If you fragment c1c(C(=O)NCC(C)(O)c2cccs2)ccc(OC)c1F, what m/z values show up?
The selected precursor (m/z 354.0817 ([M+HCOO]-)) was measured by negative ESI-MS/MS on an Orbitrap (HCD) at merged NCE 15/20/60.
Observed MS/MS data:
41.9983 23 CNO-
44.9978 296
70.0296 120 C3H4NO-
82.9959 204 C4H3S-
98.0246 173 C4H4NO2-
111.0251 37 C6H4FO-
125.0408 20 C7H6FO-
126.0121 51
138.0121 58 C7H3FO2-
166.0308 27 C8H5FNO2-
209.0492 56
224.0720 999
308.0754 937 C15H15FNO3S-
